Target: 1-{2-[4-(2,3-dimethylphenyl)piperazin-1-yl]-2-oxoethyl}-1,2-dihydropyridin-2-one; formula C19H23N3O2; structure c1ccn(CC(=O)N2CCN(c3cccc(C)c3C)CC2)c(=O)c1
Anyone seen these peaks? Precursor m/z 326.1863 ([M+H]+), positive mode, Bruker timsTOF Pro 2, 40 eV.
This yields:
tall [> 30 %] at m/z 136.0403 [C7H6NO2+],108.0451 [C6H6NO+],80.0498 [C5H6N+].
medium [5–30 %] at m/z 191.1547 [C12H19N2+],148.1129 [C10H14N+],78.0341 [C5H4N+].
short [≤ 5 %] at m/z 133.0892 [C9H11N+].
